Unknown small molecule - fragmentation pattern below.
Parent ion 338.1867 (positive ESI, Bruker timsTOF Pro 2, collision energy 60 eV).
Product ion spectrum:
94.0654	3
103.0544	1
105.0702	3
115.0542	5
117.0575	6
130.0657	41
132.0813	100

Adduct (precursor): [M+H]+. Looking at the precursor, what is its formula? C20H24N3O2+. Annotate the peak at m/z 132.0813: C9H10N+. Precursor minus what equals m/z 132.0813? C11H14N2O2. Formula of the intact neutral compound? C20H23N3O2. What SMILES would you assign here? CC(=O)N1Cc2ccccc2CC1C(=O)N(C)CCc1ccccn1.
